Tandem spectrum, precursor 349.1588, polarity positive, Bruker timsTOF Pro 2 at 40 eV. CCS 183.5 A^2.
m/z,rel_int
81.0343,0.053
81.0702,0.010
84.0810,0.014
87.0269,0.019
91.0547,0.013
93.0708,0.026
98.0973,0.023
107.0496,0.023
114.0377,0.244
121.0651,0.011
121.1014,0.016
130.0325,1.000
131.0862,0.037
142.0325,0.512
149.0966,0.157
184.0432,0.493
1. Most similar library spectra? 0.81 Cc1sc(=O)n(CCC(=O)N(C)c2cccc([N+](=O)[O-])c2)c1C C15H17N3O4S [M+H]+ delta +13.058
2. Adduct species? [M+H]+
3. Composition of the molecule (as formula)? C18H24N2O3S
4. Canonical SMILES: Cc1sc(=O)n(CCC(=O)N2CCC(C)CC2c2ccco2)c1C
5. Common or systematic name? 3-{3-[2-(furan-2-yl)-4-methylpiperidin-1-yl]-3-oxopropyl}-4,5-dimethyl-2,3-dihydro-1,3-thiazol-2-one
